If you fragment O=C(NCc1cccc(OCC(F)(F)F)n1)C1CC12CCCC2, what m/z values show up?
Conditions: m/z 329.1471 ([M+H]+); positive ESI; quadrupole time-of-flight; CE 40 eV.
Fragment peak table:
m/z (Th): 77.040 79.056 81.035 81.071 93.071 95.050 95.087 105.071 123.082 190.048 207.075 208.065
RelativeIntensity: 5 17 4 9 5 3 54 14 56 100 33 9
annotation: - - - [C6H9+] - - [C7H11+] - - [C8H7F3NO+] [C8H10F3N2O+] [C10H9FN2O2+]
CCS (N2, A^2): 172.6
